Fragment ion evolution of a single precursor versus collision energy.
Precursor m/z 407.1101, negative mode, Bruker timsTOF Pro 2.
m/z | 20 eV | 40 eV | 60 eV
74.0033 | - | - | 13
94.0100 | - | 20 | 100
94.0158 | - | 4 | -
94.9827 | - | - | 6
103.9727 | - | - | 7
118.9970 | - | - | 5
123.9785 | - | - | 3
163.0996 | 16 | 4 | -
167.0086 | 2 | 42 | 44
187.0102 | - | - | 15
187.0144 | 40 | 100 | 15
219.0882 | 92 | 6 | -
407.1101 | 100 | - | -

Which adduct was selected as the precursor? [M-H]-
Determine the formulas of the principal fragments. 219.0882 C10H11N4O2-, 187.0144 C7H5F2N2S-, 167.0086 C7H4FN2S-
Assigned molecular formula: C17H18F2N6O2S
Candidate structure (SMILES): Cc1cc(N2CCC(NC(=O)c3cc4c(C(F)F)nn(C)c4s3)C2=O)n(C)n1
